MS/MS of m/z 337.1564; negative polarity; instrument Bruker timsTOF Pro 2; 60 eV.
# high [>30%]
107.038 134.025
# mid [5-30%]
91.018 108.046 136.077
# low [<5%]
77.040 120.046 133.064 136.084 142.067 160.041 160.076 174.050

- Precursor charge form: [M-H]-
- Neutral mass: 338.1630
- Determine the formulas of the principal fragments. 134.025 C7H4NO2-; 108.046 C6H6NO-; 107.038 C6H5NO-
- Which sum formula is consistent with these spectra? C20H22N2O3
- how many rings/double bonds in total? 11
- Connectivity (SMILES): CCOc1cccc(NC(=O)C2CCN(C(=O)c3ccccc3)C2)c1
- Compound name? 1-benzoyl-N-(3-ethoxyphenyl)pyrrolidine-3-carboxamide
